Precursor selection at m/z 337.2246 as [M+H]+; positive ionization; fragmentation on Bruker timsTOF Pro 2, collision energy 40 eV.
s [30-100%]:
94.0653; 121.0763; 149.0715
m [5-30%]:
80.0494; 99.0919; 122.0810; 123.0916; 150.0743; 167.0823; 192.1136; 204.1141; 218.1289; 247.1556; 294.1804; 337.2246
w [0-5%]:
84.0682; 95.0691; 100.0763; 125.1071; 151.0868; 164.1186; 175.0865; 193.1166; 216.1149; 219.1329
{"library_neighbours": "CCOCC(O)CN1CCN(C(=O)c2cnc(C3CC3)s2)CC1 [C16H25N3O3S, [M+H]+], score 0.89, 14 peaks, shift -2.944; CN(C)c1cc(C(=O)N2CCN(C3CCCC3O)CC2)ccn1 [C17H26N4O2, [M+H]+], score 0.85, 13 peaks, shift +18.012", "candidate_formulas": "C17H28N4O3 (+3.5 ppm), C15H30F2N4S (+4.2 ppm), C17H31ClF2N2 (+8.7 ppm); 18 CHNOPSFCl formulas within 10 ppm", "formula": "C17H28N4O3", "name": "1-{4-[2-(dimethylamino)pyridine-4-carbonyl]piperazin-1-yl}-3-ethoxypropan-2-ol", "smiles": "CCOCC(O)CN1CCN(C(=O)c2ccnc(N(C)C)c2)CC1"}
